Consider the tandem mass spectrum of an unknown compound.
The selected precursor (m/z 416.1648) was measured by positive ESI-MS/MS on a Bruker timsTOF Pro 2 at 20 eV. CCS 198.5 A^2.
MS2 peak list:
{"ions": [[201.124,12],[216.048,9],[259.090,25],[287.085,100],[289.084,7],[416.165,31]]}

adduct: [M+H]+
neutral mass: 415.1566
formula: C21H25N3O4S
smiles: Cc1ccc(-c2nc(CC(=O)N(C)CC(=O)N3CCC(C(=O)O)CC3)cs2)cc1
